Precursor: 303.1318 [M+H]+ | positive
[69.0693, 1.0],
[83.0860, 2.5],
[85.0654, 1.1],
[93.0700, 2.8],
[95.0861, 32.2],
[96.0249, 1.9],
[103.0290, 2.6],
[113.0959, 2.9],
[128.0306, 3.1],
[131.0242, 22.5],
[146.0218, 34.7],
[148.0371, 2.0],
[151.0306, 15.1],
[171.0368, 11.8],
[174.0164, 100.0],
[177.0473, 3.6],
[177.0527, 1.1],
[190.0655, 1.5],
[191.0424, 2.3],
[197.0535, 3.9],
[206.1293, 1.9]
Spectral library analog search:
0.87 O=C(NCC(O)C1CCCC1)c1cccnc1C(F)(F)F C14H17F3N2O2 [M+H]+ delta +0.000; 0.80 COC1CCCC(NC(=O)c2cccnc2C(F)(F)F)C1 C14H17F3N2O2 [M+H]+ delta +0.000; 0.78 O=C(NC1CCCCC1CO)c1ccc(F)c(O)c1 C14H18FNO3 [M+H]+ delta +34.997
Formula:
C14H17F3N2O2
SMILES:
CC1(C)CC(NC(=O)c2cccnc2C(F)(F)F)CCO1
Instrument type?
Bruker timsTOF Pro 2
CE:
40 eV
Collision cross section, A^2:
157.9
